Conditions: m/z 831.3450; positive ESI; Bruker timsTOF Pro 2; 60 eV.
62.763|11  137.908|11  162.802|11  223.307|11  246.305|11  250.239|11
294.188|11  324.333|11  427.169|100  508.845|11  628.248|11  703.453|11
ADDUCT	[2M+Na]+
FORMULA	C21H28N2O4S
SMILES	COc1cc(C)c(S(=O)(=O)NCc2ccccc2CN2CCC(O)C2)c(C)c1
